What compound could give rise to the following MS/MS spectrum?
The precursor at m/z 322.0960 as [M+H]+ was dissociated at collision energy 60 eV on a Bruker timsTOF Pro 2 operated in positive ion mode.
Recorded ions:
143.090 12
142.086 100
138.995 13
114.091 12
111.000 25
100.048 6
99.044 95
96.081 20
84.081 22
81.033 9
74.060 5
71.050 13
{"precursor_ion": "C15H17ClN3O3+", "formula": "C15H16ClN3O3", "groups": "carboxylic acid, tertiary amine, benzene ring, piperidine, aryl chloride", "smiles": "O=C(O)C1CCCN(Cc2noc(-c3cccc(Cl)c3)n2)C1"}
